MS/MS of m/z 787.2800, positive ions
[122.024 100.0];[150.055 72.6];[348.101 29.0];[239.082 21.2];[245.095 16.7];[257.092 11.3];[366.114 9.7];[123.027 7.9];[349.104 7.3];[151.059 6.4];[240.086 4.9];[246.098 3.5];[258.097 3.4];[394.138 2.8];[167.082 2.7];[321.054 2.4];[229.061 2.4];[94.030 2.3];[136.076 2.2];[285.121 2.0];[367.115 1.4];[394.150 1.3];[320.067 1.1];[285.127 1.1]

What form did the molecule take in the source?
[2M+H]+
Which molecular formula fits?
C18H23N3O5S
What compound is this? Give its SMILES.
CCOc1ccc(NC(=O)c2cccnc2OCC)cc1S(=O)(=O)N(C)C
Instrument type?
Bruker timsTOF Pro 2
CE:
60 eV
CCS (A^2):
263.1
